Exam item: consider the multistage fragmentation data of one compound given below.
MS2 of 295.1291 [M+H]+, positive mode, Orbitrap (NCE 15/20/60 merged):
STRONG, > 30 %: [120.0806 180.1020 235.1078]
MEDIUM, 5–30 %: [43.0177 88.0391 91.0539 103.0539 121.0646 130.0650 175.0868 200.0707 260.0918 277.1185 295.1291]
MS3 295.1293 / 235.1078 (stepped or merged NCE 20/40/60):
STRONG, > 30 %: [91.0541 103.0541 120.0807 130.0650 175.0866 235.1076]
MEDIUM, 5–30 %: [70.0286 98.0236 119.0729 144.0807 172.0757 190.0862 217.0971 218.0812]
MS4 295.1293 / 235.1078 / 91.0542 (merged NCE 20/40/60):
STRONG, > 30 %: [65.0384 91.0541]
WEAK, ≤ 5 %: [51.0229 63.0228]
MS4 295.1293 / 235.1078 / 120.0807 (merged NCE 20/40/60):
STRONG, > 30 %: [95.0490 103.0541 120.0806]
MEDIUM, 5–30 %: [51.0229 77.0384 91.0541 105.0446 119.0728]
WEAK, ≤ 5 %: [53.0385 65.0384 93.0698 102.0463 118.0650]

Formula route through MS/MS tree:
C14H19N2O5+, minus C2H4O2 gives C12H15N2O3+, minus C5H8N2O3 gives C7H7+
C14H19N2O5+, minus C2H4O2 gives C12H15N2O3+, minus C4H5NO3 gives C8H10N+
- Identify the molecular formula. C14H18N2O5
- Structure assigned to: aspartame
- Top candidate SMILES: COC(=O)C(Cc1ccccc1)NC(=O)C(N)CC(=O)O
